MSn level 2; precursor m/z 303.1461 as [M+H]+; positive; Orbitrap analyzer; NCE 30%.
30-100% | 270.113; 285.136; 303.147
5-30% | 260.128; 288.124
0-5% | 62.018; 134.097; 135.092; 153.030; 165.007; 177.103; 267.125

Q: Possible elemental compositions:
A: C9H24Cl2N6O (-0.1 ppm), C7H20ClFN8O2 (+2.1 ppm), C15H18N4O3 (+3.1 ppm), C13H20F2N4S (+3.8 ppm), C15H26O2S2 (+4.6 ppm); 14 CHNOPSFCl formulas within 5 ppm
Q: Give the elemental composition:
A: C15H18N4O3
Q: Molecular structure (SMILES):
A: Cc1c(NC(=O)c2c(C(=O)O)cnn2C)cccc1N(C)C
